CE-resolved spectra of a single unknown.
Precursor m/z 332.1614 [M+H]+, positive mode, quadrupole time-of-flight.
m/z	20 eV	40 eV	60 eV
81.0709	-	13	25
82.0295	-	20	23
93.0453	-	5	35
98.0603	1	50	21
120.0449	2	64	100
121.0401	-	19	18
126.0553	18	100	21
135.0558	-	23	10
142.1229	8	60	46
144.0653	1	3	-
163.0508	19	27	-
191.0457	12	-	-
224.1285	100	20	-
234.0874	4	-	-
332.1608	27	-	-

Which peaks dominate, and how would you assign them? 191.0457 C9H7N2O3+; 163.0508 C8H7N2O2+; 142.1229 C8H16NO+; 135.0558 C7H7N2O+; 126.0553 C6H8NO2+; 121.0401 C6H5N2O+; 120.0449 C7H6NO+; 98.0603 C5H8NO+. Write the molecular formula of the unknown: C17H21N3O4. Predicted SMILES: C1CCC2OCCN(C(=O)CCc3nc(-c4ccco4)no3)C2C1.
